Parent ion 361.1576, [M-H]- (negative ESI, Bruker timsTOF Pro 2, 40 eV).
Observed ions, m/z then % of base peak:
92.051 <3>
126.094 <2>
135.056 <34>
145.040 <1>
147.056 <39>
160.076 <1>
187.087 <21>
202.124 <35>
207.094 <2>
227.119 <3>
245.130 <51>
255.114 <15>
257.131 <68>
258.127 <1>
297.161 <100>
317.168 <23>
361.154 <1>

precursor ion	C19H22FN2O4-
fragments	317.168 C18H22FN2O2-; 297.161 C18H21N2O2-; 255.114 C15H15N2O2-; 245.130 C14H17N2O2-; 202.124 C13H16NO-; 187.087 C11H11N2O-; 147.056 C8H7N2O-; 135.056 C7H7N2O-
formula	C19H23FN2O4
groups	carboxylic acid, amide, benzene ring, pyrrolidine
smiles	O=C(Nc1cccc(C(=O)N2CCC(F)(C(=O)O)C2)c1)C1CCCCC1
